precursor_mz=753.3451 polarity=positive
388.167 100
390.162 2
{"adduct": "[2M+Na]+", "formula": "C18H27N3O3S", "fragments": "388.167 C18H27N3NaO3S+", "instrument": "Bruker timsTOF Pro 2", "collision_energy": "20/40/60 eV combined", "ccs": "267.2"}
